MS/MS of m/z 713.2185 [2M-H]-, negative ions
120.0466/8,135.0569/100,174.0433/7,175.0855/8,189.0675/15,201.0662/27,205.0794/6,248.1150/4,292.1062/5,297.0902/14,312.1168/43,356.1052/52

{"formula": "C18H16FN3O4", "fragments": "356.1052 C18H15FN3O4-; 201.0662 C11H9N2O2-; 135.0569 C7H7N2O-", "smiles": "c1cc(C(=O)O)ncc1C(=O)N(C)C1CCN(c2ccccc2F)C1=O", "name": "5-{[1-(2-fluorophenyl)-2-oxopyrrolidin-3-yl](methyl)carbamoyl}pyridine-2-carboxylic acid", "instrument": "Bruker timsTOF Pro 2", "collision_energy": "60 eV", "ccs": "255.6"}
